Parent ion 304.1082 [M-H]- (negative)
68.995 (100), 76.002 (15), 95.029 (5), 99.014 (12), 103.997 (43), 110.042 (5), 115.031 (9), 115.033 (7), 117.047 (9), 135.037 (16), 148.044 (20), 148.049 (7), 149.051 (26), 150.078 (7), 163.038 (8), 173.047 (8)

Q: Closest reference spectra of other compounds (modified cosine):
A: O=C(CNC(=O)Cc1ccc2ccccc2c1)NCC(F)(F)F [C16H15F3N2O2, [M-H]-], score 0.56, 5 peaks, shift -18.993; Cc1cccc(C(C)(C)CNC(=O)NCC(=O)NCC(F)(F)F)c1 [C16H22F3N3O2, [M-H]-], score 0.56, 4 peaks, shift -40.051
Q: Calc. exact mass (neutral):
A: 305.1151
Q: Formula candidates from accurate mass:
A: C8H21F2N5OS2 (-0.3 ppm), C15H19ClF3N (-1.1 ppm), C13H15F4N3O (+1.2 ppm), C11H12FN9O (+1.9 ppm); 37 CHNOPSFCl formulas within 10 ppm
Q: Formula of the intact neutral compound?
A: C13H15F4N3O
Q: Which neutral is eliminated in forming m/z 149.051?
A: C5H8F3NO
Q: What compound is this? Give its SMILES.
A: CN1CCN(CC(=O)NCC(F)(F)F)c2ccc(F)cc21
Q: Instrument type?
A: Bruker timsTOF Pro 2
Q: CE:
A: 60 eV
Q: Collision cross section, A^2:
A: 164.9
